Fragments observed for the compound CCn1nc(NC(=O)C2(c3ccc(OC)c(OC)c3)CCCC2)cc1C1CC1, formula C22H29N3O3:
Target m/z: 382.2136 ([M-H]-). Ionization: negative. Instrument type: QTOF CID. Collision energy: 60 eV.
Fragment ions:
+ below 5%: 134.0625
++ 5-30%: 131.0870 / 174.0691 / 189.0931
+++ above 30% of base peak: 147.0808 / 175.0759
Ion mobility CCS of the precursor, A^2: 202.2
